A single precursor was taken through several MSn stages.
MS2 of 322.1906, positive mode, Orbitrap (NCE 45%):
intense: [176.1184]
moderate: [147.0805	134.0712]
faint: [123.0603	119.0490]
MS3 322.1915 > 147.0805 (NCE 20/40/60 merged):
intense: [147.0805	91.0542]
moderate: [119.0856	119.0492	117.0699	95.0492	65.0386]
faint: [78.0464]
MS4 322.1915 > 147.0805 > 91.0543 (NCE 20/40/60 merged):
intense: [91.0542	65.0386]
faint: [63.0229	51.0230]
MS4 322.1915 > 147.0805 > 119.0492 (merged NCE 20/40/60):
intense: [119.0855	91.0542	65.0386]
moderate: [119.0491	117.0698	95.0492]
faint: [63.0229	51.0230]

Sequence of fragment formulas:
C20H24N3O+ -(C10H13N3)-> C10H11O+ -(C3H4O)-> C7H7+
C20H24N3O+ -(C10H13N3)-> C10H11O+ -(C2H4)-> C8H7O+
Which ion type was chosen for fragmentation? [M+H]+
Empirical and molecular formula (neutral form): C20H23N3O
Deduced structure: C=CCc1cccc(CNc2nc3ccccc3n2CCC)c1O
